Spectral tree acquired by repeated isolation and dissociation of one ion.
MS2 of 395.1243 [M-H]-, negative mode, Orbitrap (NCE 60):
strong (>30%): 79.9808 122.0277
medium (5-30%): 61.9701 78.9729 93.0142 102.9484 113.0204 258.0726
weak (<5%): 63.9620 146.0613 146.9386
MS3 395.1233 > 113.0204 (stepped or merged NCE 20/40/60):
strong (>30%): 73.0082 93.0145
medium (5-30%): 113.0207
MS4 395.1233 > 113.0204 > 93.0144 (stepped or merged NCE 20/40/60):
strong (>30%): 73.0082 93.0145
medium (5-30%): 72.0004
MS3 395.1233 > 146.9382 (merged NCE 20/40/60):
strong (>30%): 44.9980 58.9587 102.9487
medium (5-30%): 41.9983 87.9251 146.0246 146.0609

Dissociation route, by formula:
C19H21F2N2O3S- -(C13H18N2O3S)-> C6H3F2- -(FH)-> C6H2F-
Question: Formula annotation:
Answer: C19H22F2N2O3S
Question: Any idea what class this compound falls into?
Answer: Anilides
Question: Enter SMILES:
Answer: CC(CNS(=O)(=O)C(C)C)c1ccc(NC(=O)c2cc(F)cc(F)c2)cc1
